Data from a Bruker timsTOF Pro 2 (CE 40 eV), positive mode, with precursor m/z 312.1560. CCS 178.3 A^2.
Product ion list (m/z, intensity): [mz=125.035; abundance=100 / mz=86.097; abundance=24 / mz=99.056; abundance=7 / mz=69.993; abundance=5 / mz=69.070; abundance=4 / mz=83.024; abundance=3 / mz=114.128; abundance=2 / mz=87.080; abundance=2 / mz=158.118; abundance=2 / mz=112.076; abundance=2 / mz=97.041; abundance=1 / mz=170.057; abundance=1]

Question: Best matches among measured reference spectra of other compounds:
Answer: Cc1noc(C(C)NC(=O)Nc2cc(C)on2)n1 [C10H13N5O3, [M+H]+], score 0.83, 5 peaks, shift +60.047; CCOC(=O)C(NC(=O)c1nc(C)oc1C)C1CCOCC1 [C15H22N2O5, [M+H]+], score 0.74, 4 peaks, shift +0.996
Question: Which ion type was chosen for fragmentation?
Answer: [M+H]+
Question: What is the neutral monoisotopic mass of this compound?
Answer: 311.1481
Question: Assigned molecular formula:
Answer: C14H21N3O5
Question: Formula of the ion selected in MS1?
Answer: C14H22N3O5+
Question: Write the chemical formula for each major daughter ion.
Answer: 125.035 C5H5N2O2+, 99.056 C4H7N2O+, 86.097 C5H12N+, 69.993 C2NO2+, 69.070 C5H9+
Question: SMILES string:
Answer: CCOC(=O)C(C)(NC(=O)C(=O)Nc1cc(C)on1)C(C)C
